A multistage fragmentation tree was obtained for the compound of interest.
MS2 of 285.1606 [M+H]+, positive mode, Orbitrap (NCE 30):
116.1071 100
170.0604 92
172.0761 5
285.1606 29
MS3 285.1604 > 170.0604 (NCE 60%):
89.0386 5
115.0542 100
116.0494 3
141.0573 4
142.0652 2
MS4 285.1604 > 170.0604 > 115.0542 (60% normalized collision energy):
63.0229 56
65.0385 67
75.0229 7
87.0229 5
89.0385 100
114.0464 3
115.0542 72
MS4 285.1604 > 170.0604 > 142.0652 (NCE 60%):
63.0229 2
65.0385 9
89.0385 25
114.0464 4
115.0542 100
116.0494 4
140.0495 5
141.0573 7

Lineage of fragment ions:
C17H21N2O2+ -(C6H13NO)-> C11H8NO+ -(C2HNO)-> C9H7+
C17H21N2O2+ -(C6H13NO)-> C11H8NO+ -(CO)-> C10H8N+
- Suggest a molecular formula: C17H20N2O2
- Give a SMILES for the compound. Cc1c(C(=O)N2CCCCC2CO)cnc2ccccc12
